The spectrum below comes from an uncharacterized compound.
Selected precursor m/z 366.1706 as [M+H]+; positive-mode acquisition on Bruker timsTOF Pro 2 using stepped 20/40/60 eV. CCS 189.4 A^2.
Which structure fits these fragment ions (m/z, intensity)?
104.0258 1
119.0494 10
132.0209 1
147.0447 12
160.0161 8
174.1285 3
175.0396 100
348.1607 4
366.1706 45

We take [M+H]+, so the intact neutral weighs 366.1706 - 1.0073 = 365.1633 Da.
62 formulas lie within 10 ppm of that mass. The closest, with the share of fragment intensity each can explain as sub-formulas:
C15H23N7O2S -0.2 ppm, 100%
C19H24FNO5 -1.4 ppm, 100%
C22H23NO4 +1.7 ppm, 100%
C17H24ClN5O2 +4.0 ppm, 100%
Candidate C22H23NO4 preferred (+1.7 ppm, RDBE 12); candidates such as C15H23N7O2S achieve the same coverage only with more heteroatom kinds.
Formulas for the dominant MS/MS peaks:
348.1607 C22H22NO3+, loss of water (H2O)
175.0396 C10H7O3+, loss of C12H17NO
174.1285 C12H16N+, loss of C10H8O4
147.0447 C9H7O2+, loss of C13H17NO2
119.0494 C8H7O+, loss of C14H17NO3
Fragmentation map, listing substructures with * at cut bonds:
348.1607 *CC1CN(C(=O)c2coc3ccc(OC)cc23)CCC1c1ccccc1
175.0396 *C(=O)c1coc2ccc(OC)cc12
174.1285 *CC1CN(*)CCC1c1ccccc1
147.0447 *c1coc2ccc(OC)cc12
Formula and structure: C22H23NO4; COc1ccc2occ(C(=O)N3CCC(c4ccccc4)C(CO)C3)c2c1
Alternative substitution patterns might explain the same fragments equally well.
